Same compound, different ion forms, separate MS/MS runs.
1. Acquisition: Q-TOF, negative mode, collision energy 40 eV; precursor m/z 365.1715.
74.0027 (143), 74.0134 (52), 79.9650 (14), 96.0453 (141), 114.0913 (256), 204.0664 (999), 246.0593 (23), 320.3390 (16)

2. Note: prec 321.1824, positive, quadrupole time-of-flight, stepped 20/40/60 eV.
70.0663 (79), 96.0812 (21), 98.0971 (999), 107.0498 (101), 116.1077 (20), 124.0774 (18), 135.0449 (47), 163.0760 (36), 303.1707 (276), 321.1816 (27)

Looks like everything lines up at 320.1733 from 365.1715 as [M+HCOO]-, 320.1751 from 321.1824 as [M+H]+ neutral.
Q: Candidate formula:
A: C17H24N2O4
Q: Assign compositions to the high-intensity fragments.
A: from the [M+HCOO]- precursor, 204.0664 C11H10NO3-, 114.0913 C6H12NO-, 96.0453 C5H6NO-
Q: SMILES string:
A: CCOC(=O)c1ccc(CNC(=O)N2CCCC(C)(O)C2)cc1
